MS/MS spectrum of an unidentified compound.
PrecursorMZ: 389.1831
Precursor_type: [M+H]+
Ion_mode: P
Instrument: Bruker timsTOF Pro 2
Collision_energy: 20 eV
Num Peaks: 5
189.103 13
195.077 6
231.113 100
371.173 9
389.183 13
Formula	C19H24N4O5
Smiles	CCCn1c(=O)n(CCC(=O)N2CCNC(=O)C2CC(=O)O)c2ccccc21
